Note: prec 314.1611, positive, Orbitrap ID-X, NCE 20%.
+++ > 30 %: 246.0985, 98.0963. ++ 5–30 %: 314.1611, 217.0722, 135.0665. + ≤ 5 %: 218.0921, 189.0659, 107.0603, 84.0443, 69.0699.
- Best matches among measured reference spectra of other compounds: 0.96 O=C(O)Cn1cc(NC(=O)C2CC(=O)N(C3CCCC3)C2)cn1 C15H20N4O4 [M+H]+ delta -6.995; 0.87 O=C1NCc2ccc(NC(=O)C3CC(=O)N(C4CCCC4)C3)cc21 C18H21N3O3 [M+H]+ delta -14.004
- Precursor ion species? [M+H]+
- Formula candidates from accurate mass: C16H19N5O2 (-0.2 ppm), C8H21ClFN9O (-1.1 ppm), C11H19F4N5O (+4.0 ppm), C15H23NO6 (+4.1 ppm); 13 CHNOPSFCl formulas within 5 ppm
- Which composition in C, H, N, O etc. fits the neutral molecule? C16H19N5O2
- Write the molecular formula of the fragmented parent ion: C16H20N5O2+
- Which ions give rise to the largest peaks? 246.0985 C11H12N5O2+, 217.0722 C10H9N4O2+, 135.0665 C6H7N4+, 107.0603 C6H7N2+, 98.0963 C6H12N+
- 2D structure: O=C(Nc1ccc2n[nH]nc2c1)C1CC(=O)N(C2CCCC2)C1
